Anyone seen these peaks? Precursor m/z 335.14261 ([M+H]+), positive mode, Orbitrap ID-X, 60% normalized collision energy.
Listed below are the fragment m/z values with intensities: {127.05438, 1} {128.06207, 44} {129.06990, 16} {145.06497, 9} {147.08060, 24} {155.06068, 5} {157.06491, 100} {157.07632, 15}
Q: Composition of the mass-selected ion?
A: C17H23N2O3S+
Q: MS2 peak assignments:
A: 157.06491 C11H9O+; 129.06990 C10H9+; 128.06207 C10H8+
Q: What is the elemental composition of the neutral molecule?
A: C17H22N2O3S
Q: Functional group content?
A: amide; sulfonamide; benzene ring; piperidine
Q: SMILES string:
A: CNS(=O)(=O)C1CCN(C(=O)c2ccc3c(c2)CCC=C3)CC1
